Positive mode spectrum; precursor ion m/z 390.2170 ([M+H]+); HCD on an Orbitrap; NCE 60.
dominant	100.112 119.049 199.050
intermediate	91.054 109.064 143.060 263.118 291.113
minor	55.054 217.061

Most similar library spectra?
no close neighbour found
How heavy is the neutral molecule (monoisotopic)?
389.2103
Which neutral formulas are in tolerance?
C14H33F2N5OS2 (+0.7 ppm), C24H27N3O2 (-1.6 ppm), C15H29FN7O2P (-1.8 ppm), C13H29F2N5O6 (+2.9 ppm); 30 CHNOPSFCl formulas within 5 ppm
Assigned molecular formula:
C24H27N3O2
Formula, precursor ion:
C24H28N3O2+
Which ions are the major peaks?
291.113 C18H15N2O2+; 199.050 C11H7N2O2+; 143.060 C9H7N2+; 119.049 C8H7O+; 100.112 C6H14N+
Can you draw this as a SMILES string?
c1cc2[nH]c(C(=O)N3CCC(C)CC3)c(NC(=O)c3cccc(C)c3)c2cc1C
Proper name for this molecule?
3-methyl-N-[5-methyl-2-(4-methylpiperidine-1-carbonyl)-1H-indol-3-yl]benzamide
